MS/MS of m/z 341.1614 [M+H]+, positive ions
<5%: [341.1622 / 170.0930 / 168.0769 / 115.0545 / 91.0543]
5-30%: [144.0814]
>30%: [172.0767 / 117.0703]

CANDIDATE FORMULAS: C15H21FN4O4 (-1.6 ppm), C18H20N4O3 (+1.7 ppm), C13H21ClN8O (+4.2 ppm), C11H17FN10O2 (+6.2 ppm), C13H26F2N4S2 (-7.6 ppm); 49 CHNOPSFCl formulas within 10 ppm
FORMULA: C18H20N4O3
GROUPS: amide; benzene ring; indole; morpholine
SMILES: Cc1cc(C)c2cc(C(=O)N3CCOC(c4nnc(C)o4)C3)[nH]c2c1
INSTRUMENT: Bruker timsTOF Pro 2
COLLISION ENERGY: 20/40/60 eV combined
CCS: 183.8
